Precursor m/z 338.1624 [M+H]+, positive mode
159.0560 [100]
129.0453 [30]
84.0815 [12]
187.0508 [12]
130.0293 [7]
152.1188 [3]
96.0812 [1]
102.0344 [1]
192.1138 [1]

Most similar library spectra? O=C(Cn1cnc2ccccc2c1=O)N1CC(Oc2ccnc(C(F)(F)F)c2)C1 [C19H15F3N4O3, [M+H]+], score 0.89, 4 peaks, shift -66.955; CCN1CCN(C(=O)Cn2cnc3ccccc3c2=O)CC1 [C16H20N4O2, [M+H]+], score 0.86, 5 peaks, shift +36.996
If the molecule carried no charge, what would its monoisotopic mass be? 337.1539
Which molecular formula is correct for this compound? C18H19N5O2
Can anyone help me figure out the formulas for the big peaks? 187.0508 C10H7N2O2+; 159.0560 C9H7N2O+; 130.0293 C8H4NO+; 129.0453 C8H5N2+; 84.0815 C5H10N+
Which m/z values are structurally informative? 84.0815 = tetrahydropyridinium (piperidine type)
In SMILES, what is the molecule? O=C(Cn1cnc2ccccc2c1=O)N1CCCC(n2cccn2)C1
MS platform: Bruker timsTOF Pro 2
CE: 40 eV
